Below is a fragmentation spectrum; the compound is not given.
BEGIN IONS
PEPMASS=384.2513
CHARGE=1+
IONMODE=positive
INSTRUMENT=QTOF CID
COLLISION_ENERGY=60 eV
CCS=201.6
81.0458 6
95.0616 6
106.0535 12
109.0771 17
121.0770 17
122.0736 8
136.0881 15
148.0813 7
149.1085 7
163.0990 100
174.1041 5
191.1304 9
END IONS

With [M+H]+ as the ion type, we get M = 384.2513 - 1.0073 = 383.2440.
10 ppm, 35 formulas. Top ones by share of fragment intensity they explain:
C17H30FN7O2 -1.2 ppm, 97%
C20H29N7O +1.7 ppm, 97%
C18H34N5O2P -2.6 ppm, 97%
C19H34ClN5O -3.0 ppm, 94%
C17H33N7OS -7.1 ppm, 97%
Parsimony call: C20H29N7O (+1.7 ppm, RDBE 10) beats C17H30FN7O2, which covers the fragments equally but needs more heteroatom kinds.
Breaking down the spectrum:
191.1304 C10H15N4+, loss of C10H15N3O
163.0990 C8H11N4+, loss of C12H19N3O
136.0881 C7H10N3+, loss of C13H20N4O
122.0736 C6H8N3+, loss of C14H22N4O
121.0770 C7H9N2+, loss of C13H21N5O
109.0771 C6H9N2+, loss of C14H21N5O
106.0535 C6H6N2+, loss of C14H24N5O
Which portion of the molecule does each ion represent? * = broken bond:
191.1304 *c1nc(C)c(C)c(N2CCC(N)C2)n1
106.0535 *c1nc(*)c(C)c(C)n1
The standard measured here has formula C20H29N7O and structure Cc1nc(C(=O)N2CCC(c3ccn(C)n3)CC2)nc(N2CCC(N)C2)c1C.
